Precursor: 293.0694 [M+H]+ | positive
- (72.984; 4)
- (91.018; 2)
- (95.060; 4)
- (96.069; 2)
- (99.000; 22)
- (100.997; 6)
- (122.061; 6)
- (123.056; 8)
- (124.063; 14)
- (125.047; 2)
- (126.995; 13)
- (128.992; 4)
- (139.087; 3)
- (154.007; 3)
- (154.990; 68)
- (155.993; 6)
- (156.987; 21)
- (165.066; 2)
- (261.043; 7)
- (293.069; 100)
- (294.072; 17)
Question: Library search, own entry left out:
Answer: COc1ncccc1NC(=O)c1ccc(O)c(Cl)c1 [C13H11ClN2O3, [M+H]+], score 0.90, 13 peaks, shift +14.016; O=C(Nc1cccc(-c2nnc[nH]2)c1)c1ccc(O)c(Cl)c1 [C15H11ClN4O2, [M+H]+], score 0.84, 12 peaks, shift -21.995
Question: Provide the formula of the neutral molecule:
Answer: C14H13ClN2O3
Question: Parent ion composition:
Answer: C14H14ClN2O3+
Question: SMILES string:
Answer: COc1ccc(NC(=O)c2ccc(O)c(Cl)c2)c(C)n1
Question: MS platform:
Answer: Bruker timsTOF Pro 2
Question: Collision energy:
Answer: stepped 20/40/60 eV
Question: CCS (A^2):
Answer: 168.6
